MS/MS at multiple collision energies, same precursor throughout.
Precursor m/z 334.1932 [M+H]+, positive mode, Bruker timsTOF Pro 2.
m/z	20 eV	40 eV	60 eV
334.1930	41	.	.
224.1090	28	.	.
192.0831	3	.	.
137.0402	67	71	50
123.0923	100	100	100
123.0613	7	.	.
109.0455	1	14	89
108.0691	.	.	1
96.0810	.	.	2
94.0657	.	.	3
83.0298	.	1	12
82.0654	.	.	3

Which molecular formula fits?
C18H24FN3O2
Give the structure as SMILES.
COCCN(Cc1c(C)nn(C)c1C)C(=O)c1ccc(C)c(F)c1
What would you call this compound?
3-fluoro-N-(2-methoxyethyl)-4-methyl-N-[(1,3,5-trimethyl-1H-pyrazol-4-yl)methyl]benzamide
